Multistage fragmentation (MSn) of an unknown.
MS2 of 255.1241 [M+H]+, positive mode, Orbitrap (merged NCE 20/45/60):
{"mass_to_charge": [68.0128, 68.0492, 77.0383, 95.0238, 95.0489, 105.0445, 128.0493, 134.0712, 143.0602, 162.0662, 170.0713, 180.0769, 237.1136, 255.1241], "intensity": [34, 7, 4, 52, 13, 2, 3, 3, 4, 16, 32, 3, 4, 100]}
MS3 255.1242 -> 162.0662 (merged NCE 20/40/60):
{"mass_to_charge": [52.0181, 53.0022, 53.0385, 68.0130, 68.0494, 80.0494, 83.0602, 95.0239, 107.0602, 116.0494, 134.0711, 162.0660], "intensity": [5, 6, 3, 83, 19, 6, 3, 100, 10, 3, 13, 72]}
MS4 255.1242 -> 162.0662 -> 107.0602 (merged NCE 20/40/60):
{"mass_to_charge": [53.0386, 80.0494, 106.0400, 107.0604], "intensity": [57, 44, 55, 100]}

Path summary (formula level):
C14H15N4O+ -(C6H7N)-> C8H8N3O+ -(C2HNO)-> C6H7N2+
Question: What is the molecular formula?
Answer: C14H14N4O
Question: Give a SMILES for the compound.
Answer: Nc1nc(C2CC2)ncc1C(=O)Nc1ccccc1
